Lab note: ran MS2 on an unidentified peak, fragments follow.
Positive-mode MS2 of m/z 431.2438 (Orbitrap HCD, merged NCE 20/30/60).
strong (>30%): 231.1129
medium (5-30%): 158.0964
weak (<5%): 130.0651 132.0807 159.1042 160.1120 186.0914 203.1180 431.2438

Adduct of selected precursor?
[M+H]+
What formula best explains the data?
C26H30N4O2
Structure, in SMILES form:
NC(=O)C1CCCN(c2ccc(C(=O)N3CCC(c4cc5ccccc5[nH]4)CC3)cc2)C1
